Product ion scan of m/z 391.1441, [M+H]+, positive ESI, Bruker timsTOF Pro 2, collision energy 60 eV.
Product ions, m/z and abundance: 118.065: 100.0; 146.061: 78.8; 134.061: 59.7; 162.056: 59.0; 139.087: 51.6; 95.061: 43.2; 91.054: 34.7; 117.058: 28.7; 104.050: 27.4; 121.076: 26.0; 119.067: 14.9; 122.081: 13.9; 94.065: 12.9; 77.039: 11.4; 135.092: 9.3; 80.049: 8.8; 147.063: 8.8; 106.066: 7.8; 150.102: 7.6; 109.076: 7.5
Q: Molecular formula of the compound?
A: C18H22N4O4S
Q: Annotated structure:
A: Cn1cc(C2CN(S(=O)(=O)c3ccc4c(c3)CCC(=O)N4)CC2CO)cn1
